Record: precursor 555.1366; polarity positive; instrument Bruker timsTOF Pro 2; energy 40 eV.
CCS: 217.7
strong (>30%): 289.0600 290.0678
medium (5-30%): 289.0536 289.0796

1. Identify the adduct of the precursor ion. [2M+Na]+
2. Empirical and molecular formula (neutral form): C12H14N2O3S
